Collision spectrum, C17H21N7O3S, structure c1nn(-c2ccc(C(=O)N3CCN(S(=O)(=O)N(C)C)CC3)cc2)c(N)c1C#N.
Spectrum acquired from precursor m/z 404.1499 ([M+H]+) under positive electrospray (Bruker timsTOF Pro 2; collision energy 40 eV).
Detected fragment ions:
118.053	2
155.061	3
156.056	17
183.067	15
211.062	100
CCS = 201.8
